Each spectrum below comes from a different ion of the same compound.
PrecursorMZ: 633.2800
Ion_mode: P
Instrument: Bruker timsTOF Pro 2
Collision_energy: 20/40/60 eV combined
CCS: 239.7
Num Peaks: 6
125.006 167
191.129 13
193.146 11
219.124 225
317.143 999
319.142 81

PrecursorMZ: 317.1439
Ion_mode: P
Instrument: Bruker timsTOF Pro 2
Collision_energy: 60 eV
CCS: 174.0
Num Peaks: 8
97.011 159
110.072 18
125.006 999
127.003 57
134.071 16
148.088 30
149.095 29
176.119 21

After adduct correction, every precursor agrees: 316.1364 from 633.2800 as [2M+H]+, 316.1366 from 317.1439 as [M+H]+.
Question: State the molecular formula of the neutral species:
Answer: C16H20N4OS
Question: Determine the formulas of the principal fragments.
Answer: from the [2M+H]+ precursor, 317.143 C16H21N4OS+, 219.124 C11H15N4O+, 125.006 C6H5OS+
Question: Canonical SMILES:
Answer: Cc1ccc(C(=O)N2CCC(c3nnc4n3CCC4)CC2)s1
